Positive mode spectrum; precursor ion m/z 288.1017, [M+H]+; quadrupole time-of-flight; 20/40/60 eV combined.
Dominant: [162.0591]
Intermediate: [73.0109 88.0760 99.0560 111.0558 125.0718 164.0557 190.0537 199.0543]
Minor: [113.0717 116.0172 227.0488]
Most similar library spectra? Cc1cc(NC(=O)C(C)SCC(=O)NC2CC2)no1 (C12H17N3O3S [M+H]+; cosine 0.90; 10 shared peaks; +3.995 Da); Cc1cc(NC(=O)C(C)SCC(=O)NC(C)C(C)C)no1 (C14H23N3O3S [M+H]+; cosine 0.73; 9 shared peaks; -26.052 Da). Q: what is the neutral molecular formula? C11H17N3O4S. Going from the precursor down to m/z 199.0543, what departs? C3H7NO2. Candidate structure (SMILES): CON(C)C(=O)CSC(C)C(=O)Nc1cc(C)on1. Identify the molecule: 2-({[methoxy(methyl)carbamoyl]methyl}sulfanyl)-N-(5-methyl-1,2-oxazol-3-yl)propanamide.
